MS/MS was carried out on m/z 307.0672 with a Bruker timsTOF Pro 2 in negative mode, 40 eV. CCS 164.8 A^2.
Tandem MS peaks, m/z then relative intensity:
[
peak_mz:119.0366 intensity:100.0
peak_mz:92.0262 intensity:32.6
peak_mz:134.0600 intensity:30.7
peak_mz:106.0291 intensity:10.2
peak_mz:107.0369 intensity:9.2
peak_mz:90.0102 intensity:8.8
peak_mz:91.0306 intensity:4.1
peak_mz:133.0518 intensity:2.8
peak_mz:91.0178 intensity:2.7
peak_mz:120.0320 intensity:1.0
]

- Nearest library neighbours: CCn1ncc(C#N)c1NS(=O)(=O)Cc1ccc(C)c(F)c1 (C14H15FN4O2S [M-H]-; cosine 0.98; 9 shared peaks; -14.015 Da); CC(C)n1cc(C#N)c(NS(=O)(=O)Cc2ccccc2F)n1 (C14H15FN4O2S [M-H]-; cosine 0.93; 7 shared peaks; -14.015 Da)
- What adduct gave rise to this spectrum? [M-H]-
- Neutral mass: 308.0743
- Formulas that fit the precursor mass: C11H7F3N8 (-0.3 ppm), C13H13FN4O2S (+0.5 ppm), C8H13F5N4OS (+4.7 ppm), C11H12F4N4S (+8.4 ppm), C18H13ClN2O (+9.2 ppm); 69 CHNOPSFCl formulas within 10 ppm
- So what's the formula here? C13H13FN4O2S
- Compound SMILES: Fc1cccc(CS(=O)(=O)Nc2c(C#N)cnn2CC)c1
- Identify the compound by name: N-(4-cyano-1-ethyl-1H-pyrazol-5-yl)-1-(3-fluorophenyl)methanesulfonamide
